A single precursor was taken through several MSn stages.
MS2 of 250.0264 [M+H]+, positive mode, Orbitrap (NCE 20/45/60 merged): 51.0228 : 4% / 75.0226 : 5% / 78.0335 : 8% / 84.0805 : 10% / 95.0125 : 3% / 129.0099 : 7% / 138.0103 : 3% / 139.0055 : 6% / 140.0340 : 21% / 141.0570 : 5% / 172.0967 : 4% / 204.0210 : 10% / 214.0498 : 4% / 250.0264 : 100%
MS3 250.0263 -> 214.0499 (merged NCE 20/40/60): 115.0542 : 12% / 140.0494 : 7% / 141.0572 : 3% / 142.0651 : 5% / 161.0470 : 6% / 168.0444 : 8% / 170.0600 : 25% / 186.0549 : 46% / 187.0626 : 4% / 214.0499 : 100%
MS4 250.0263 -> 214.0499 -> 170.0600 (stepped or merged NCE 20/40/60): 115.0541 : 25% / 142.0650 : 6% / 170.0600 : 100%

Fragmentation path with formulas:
C12H9ClNO3+ -(ClH)-> C12H8NO3+ -(CO2)-> C11H8NO+
1. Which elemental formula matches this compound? C12H8ClNO3
2. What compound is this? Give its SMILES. O=C(O)c1ccc(=O)n(-c2cccc(Cl)c2)c1
